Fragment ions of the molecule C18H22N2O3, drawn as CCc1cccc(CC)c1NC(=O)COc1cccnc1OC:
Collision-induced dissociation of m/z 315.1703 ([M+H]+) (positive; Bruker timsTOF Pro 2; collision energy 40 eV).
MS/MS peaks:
above 30% of base peak:
126.0552 [C6H8NO2+]
5-30%:
106.0654, 111.0317 [C5H5NO2+], 124.0398 [C6H6NO2+], 134.0600, 134.0967 [C9H12N+], 147.1042 [C10H13N+], 148.1123 [C10H14N+], 162.1274 [C11H16N+]
below 5%:
94.0288 [C5H4NO+], 120.0808 [C8H10N+]
CCS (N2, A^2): 176.4
